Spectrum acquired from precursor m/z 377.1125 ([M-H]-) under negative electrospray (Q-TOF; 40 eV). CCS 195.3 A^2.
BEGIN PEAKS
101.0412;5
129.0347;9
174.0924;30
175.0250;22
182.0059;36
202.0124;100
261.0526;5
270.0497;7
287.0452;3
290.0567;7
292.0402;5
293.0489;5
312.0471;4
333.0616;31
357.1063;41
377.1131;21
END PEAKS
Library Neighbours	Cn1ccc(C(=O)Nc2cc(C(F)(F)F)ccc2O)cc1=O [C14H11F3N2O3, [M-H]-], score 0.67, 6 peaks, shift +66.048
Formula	C19H17F3N2O3
Fragments	357.1063 C19H15F2N2O3-; 333.0616 C17H10F3NO3-; 202.0124 C8H3F3NO2-; 182.0059 C8H2F2NO2-; 174.0924 C11H12NO-
Smiles	CN(C)Cc1c(C(=O)Nc2ccc(O)c(C(F)(F)F)c2)oc2ccccc12
